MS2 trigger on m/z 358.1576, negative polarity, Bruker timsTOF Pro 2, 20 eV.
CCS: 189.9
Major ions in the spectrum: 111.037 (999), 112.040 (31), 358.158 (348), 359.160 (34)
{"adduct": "[M-H]-", "neutral_mass": "359.1645", "formula": "C19H22FN3O3", "precursor_ion": "C19H21FN3O3-", "fragments": "111.037 C5H4FN2-", "smiles": "COc1ccc(CNC(=O)Nc2ccncc2F)c(OC2CCCC2)c1"}
